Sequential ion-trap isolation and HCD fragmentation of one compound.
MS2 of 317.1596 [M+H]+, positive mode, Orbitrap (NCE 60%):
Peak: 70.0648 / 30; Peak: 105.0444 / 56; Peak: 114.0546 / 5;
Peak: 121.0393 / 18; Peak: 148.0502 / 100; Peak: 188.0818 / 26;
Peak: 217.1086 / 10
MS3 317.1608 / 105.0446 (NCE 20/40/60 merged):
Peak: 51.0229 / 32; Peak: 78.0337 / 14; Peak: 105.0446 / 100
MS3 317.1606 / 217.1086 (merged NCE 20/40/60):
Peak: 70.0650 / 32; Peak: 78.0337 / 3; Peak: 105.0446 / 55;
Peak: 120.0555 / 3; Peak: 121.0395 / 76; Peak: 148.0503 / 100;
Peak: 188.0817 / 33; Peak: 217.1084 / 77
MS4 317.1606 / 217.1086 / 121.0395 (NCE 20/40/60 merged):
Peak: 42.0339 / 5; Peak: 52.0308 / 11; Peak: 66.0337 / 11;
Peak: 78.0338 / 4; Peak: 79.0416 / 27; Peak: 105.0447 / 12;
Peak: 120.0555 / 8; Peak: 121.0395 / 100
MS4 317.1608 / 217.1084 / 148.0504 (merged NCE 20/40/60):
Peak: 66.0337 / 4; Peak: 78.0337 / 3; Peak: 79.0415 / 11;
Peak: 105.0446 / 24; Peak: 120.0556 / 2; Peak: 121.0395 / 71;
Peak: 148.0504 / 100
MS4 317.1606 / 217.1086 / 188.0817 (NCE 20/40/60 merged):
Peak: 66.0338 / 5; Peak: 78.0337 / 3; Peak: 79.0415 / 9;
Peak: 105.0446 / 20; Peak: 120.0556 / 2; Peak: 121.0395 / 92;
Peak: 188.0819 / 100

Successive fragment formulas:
C16H21N4O3+, minus C10H16N2O3 gives C6H5N2+
C16H21N4O3+, minus C5H8O2 gives C11H13N4O+, minus C5H8N2 gives C6H5N2O+
C16H21N4O3+, minus C5H8O2 gives C11H13N4O+, minus C4H7N gives C7H6N3O+
C16H21N4O3+, minus C5H8O2 gives C11H13N4O+, minus CH3N gives C10H10N3O+
formula	C16H20N4O3
smiles	CC(C)(C)OC(=O)N1CCCC1c1nc(-c2ccncc2)no1
